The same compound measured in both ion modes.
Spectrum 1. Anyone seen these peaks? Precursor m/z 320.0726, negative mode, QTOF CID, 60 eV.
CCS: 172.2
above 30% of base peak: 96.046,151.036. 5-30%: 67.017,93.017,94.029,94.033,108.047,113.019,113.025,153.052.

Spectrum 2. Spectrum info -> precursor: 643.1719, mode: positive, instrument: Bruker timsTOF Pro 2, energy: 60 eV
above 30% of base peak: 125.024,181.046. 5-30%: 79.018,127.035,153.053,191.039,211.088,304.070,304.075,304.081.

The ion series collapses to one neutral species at 321.0799 from 320.0726 as [M-H]-; 321.0823 from 643.1719 as [2M+H]+.
{"formula": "C16H13F2NO4", "fragments": "from the [M-H]- precursor, 153.052 C9H7F2-; 151.036 C9H5F2-; 113.019 C6H3F2-; 94.029 C5H4NO-; 67.017 C4H3O-", "smiles": "O=C(O)c1ccc(CNC(=O)C2CC2c2ccc(F)c(F)c2)o1"}
